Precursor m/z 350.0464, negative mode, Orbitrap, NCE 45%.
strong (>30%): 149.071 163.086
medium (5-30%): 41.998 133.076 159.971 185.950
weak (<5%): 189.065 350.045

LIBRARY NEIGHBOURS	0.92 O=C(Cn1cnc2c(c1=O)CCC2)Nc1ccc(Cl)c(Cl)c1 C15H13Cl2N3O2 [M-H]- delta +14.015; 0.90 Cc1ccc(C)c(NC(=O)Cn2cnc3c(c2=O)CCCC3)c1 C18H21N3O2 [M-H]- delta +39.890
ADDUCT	[M-H]-
FORMULA	C16H15Cl2N3O2
FRAGMENTS	163.086 C9H11N2O-; 159.971 C6H4Cl2N-; 149.071 C8H9N2O-
SMILES	O=C(Cn1cnc2c(c1=O)CCCC2)Nc1ccc(Cl)c(Cl)c1
